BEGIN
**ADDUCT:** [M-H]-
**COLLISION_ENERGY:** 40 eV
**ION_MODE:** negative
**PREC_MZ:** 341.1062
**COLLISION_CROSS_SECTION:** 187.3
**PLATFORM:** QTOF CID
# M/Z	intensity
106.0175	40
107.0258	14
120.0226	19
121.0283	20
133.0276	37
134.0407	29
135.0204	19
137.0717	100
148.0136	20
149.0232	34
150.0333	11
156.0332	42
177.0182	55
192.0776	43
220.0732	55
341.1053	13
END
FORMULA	C17H15FN4O3
SMILES	CCCn1nc(C(=O)Nc2cc(-c3ccccc3F)no2)ccc1=O
